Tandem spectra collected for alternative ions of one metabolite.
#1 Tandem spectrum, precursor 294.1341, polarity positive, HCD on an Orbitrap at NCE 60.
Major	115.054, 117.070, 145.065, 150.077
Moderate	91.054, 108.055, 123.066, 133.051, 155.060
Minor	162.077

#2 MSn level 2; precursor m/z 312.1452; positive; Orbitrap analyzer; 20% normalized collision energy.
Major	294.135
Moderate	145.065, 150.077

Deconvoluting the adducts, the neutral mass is 311.1374 from 294.1341 as [M+H-H2O]+; 311.1379 from 312.1452 as [M+H]+.
Top-ranked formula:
C16H17N5O2
Fragmentation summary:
from the [M+H]+ precursor, 294.135 C16H16N5O+, 150.077 C6H8N5+, 145.065 C10H9O+
2D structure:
Cn1cnc2c(NCC3(O)CCOc4ccccc43)ncnc21
